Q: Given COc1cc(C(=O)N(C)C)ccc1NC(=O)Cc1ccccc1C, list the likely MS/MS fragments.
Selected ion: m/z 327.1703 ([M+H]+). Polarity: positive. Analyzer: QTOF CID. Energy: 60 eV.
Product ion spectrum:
72.044	63
77.039	49
79.041	6
79.054	20
90.034	4
92.050	14
93.057	10
94.065	14
103.054	18
105.070	100
107.036	16
122.060	34
135.032	15
136.039	15
150.055	42
162.019	3
